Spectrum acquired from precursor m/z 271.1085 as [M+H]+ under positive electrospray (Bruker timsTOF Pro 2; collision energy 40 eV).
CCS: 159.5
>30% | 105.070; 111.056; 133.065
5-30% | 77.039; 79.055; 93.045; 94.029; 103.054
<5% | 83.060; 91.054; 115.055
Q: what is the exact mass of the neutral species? 270.1004
What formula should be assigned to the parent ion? C15H15N2O3+
What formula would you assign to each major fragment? 133.065 C9H9O+, 111.056 C5H7N2O+, 105.070 C8H9+, 103.054 C8H7+, 94.029 C5H4NO+, 93.045 C5H5N2+, 79.055 C6H7+, 77.039 C6H5+
Q: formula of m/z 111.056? C5H7N2O+
Neutral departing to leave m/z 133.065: C6H6N2O2
Telltale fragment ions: 77.039 = phenyl
Assigned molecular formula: C15H14N2O3
Note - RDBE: 10
Functional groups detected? amide; phenol; benzene ring; pyridine
Propose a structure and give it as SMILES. O=C(Nc1ncccc1O)C1CCOc2ccccc21
Any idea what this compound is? N-(3-hydroxypyridin-2-yl)-3,4-dihydro-2H-1-benzopyran-4-carboxamide
